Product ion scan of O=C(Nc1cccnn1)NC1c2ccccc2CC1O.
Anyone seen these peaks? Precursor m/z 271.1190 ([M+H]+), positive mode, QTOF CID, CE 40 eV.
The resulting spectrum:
91.0547 6
96.0562 100
103.0553 2
105.0707 16
115.0547 3
122.0355 41
133.0657 46
Ion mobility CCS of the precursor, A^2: 158.2
